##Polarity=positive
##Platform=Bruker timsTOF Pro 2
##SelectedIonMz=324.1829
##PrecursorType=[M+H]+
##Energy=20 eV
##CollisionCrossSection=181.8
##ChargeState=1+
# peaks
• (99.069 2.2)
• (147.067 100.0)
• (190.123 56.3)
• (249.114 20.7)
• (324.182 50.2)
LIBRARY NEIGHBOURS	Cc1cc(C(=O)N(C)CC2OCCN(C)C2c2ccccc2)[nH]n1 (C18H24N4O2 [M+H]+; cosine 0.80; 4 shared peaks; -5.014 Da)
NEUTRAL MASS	323.1746
FORMULA	C18H21N5O
FRAGMENTS	249.114 C15H13N4+; 190.123 C12H16NO+; 147.067 C7H7N4+
RDBE	11
SMILES	CN(CC1OCCN(C)C1c1ccccc1)c1cnc(C#N)cn1
